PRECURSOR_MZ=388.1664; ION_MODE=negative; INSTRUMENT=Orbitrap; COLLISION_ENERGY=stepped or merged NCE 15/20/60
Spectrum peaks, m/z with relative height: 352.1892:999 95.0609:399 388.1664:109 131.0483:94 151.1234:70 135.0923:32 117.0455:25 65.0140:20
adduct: [M+Cl]-
neutral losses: ClH (hydrogen chloride) to 352.1892
formula: C18H23N7O
smiles: C(C)(C)(C)n1ncc(C(=O)Nc2cccc(-c3nnnn3C)c2)c1CC
